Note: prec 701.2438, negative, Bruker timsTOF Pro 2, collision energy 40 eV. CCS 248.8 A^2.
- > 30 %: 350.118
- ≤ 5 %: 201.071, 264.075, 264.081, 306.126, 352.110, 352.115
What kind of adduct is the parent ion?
[2M-H]-
Neutral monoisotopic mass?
351.1253
What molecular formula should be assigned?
C16H21N3O4S
Connectivity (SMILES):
Cc1nn(C(C)C)c(C)c1S(=O)(=O)Nc1cccc(C(=O)O)c1C
